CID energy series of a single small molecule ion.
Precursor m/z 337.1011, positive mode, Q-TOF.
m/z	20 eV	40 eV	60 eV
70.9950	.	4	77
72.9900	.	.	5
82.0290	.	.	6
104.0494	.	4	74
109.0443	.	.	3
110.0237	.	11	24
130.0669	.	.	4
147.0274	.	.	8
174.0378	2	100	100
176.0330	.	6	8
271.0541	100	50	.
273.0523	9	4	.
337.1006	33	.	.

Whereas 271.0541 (C14H11N2O2S+) is the most intense fragment under gentle conditions, 174.0378 (C10H8NS+) prevails under harsh ones.
ADDUCT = [M+H-H2O]+
FRAGMENTS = 271.0541 C14H11N2O2S+; 174.0378 C10H8NS+; 110.0237 C5H4NO2+; 104.0494 C7H6N+
FORMULA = C19H18N2O3S
NAME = 3-{[(2-phenyl-1,3-thiazol-4-yl)methyl]carbamoyl}bicyclo[2.2.1]hept-5-ene-2-carboxylic acid
SMILES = c1sc(-c2ccccc2)nc1CNC(=O)C1C2C=CC(C2)C1C(=O)O
